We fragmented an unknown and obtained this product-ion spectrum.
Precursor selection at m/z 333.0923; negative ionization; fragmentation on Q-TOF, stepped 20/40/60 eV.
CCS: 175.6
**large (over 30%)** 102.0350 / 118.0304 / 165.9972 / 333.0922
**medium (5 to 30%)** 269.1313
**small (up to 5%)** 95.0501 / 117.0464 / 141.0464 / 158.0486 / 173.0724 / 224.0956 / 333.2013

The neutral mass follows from [M-H]- as 333.0923 + 1.0073 = 334.0996 Da.
10 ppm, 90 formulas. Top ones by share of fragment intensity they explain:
C15H16FN4O2P +0.3 ppm, 93%
C9H18N8O2S2 +0.5 ppm, 96%
C13H19FN2O5S -0.9 ppm, 99%
C16H18N2O4S +2.5 ppm, 100%
Tie-break: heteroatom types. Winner C16H18N2O4S (+2.5 ppm, RDBE 9); runner-up C13H19FN2O5S needs more element kinds.
Product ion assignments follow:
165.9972 C7H4NO2S-, loss of C9H13NO2
118.0304 C7H4NO-, loss of C9H13NO3S
102.0350 C7H4N-, loss of C9H13NO4S
Pretty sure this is CCc1ccc(C(COC)NS(=O)(=O)c2ccc(C#N)cc2)o1 - formula checks out as C16H18N2O4S.
